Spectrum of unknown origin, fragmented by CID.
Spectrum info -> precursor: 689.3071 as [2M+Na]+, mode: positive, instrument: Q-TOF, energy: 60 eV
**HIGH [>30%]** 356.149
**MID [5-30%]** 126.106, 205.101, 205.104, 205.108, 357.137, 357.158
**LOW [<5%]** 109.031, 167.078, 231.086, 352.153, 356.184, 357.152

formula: C16H20FN5O2
smiles: Cc1nn(C)c(C)c1NC(=O)CNC(=O)NCc1ccc(F)cc1
